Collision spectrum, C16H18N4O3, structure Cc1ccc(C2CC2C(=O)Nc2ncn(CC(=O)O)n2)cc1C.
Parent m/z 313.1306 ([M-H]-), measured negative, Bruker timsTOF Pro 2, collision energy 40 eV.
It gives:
n	peak_mz	rel_int (%)
1	68.0004	3
2	68.0251	9
3	145.1024	33
4	171.0827	8
5	188.1082	24
6	213.1043	100
Collision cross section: 175.7
